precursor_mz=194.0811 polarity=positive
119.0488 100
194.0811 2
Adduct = [M+H]+
Candidate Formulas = C10H11NO3 (-0.4 ppm), C8H13F2NS (+0.8 ppm), C5H12ClN5O (+4.1 ppm)
Formula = C10H11NO3
Fragments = 119.0488 C8H7O+
Neutral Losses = C2H5NO2 (glycine) to 119.0488
Class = Organic acids and derivatives > Carboxylic acids and derivatives
Smiles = Cc1cccc(C(=O)NCC(=O)O)c1
Name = 3-Methylhippuric acid
Instrument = Orbitrap ID-X
Collision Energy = NCE 15%
